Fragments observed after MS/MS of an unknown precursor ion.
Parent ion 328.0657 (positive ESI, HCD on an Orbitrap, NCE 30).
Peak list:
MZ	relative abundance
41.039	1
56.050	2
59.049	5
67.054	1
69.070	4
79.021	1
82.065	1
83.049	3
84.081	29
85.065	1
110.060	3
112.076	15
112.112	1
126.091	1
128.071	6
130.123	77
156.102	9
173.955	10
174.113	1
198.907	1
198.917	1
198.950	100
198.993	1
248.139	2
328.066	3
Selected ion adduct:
[M+H]+
Exact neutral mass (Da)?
327.0582
Main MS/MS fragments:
198.950 C6H4BrN2O+, 156.102 C8H14NO2+, 130.123 C7H16NO+, 112.076 C6H10NO+, 84.081 C5H10N+
Assignment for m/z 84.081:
C5H10N+
If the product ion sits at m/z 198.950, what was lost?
C7H15NO
What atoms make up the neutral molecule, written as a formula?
C13H18BrN3O2
How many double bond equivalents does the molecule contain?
6
Annotated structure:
CCOCC1CCN(C(=O)Nc2ccncc2Br)C1
